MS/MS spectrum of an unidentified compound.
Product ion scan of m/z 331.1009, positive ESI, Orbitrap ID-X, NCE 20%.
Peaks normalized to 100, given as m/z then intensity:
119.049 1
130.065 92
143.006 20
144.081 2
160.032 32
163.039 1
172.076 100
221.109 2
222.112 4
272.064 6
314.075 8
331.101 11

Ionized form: [M+H]+
Precursor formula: C18H17ClFN2O+
Assigned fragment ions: 314.075 C18H14ClFNO+, 172.076 C11H10NO+, 160.032 C7H8ClFN+, 143.006 C7H5ClF+, 130.065 C9H8N+
State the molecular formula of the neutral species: C18H16ClFN2O
Sum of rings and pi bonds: 11
Exam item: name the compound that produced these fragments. N-[(3-CHLORO-4-FLUOROPHENYL)METHYL]-3-(1H-INDOL-5-YL)PROPANAMIDE
Can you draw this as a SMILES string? O=C(CCc1ccc2[nH]ccc2c1)NCc1ccc(F)c(Cl)c1
